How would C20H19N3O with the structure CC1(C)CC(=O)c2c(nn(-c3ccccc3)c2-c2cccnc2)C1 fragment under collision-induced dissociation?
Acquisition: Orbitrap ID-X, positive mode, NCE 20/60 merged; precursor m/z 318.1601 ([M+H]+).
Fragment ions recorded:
318.160   999 | 300.149   36 | 288.113   21 | 284.118   50 | 276.149   44 | 276.113   84 | 246.102   28 | 234.102   39 | 233.095   30 | 181.075   26
